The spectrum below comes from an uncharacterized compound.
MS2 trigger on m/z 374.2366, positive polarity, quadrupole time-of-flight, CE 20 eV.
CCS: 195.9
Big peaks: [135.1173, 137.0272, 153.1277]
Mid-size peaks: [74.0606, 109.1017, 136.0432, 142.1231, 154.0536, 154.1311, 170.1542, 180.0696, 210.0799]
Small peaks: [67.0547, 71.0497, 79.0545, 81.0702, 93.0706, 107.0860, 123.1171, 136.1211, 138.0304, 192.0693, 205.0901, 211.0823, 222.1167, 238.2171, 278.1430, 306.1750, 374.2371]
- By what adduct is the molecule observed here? [M+H]+
- What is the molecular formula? C19H35NO4S
- Give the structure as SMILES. CC(COC1CCCC1)CS(=O)(=O)NC1CCOC2(CCCCC2)C1
- So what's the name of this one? 3-(cyclopentyloxy)-2-methyl-N-{1-oxaspiro[5.5]undecan-4-yl}propane-1-sulfonamide
